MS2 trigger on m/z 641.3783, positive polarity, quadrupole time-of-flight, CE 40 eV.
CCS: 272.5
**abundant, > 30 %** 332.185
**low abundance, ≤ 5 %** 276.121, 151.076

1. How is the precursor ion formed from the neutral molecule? [2M+Na]+
2. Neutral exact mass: 309.1940
3. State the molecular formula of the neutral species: C17H27NO4
4. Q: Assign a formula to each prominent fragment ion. 276.121 C13H19NNaO4+
5. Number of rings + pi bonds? 5
6. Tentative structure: CCOCC(=O)N(Cc1ccc(OC)cc1OC)C(C)(C)C
7. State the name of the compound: N-tert-butyl-N-[(2,4-dimethoxyphenyl)methyl]-2-ethoxyacetamide
